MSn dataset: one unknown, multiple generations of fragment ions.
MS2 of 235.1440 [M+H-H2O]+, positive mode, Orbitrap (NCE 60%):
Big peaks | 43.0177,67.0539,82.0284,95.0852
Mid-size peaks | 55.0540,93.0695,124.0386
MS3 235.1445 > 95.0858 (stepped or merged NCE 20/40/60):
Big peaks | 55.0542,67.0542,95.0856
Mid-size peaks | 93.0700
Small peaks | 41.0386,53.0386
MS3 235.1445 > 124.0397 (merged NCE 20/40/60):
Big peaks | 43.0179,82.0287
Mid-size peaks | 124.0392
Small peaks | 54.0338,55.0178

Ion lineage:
C13H19N2O2+ -(C6H8N2O2)-> C7H11+
C13H19N2O2+ -(C7H13N)-> C6H6NO2+
Q: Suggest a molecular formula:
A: C13H20N2O3
Q: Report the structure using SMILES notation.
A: Cc1noc(C)c1C(=O)NCC1(CO)CCCC1
